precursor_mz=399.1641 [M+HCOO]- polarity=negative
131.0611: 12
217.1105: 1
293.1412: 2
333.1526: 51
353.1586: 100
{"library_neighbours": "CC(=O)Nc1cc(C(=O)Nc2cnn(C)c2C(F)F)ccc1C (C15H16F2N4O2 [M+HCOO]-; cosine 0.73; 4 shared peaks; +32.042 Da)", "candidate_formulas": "C19H27FO3S (-1.7 ppm), C17H21F3N4O (-2.4 ppm), C14H24F6O3 (+8.3 ppm); 58 CHNOPSFCl formulas within 10 ppm", "formula": "C17H21F3N4O", "precursor_ion": "C18H22F3N4O3-", "fragments": "353.1586 C17H20F3N4O-; 333.1526 C17H19F2N4O-; 131.0611 C8H7N2-", "rdbe": "8", "groups": "urea; benzene ring; piperidine; imidazole; trifluoromethyl", "smiles": "Cc1nc2ccccc2n1CCNC(=O)N1CCCC(C(F)(F)F)C1", "instrument": "Bruker timsTOF Pro 2", "collision_energy": "20 eV", "ccs": "191.3"}
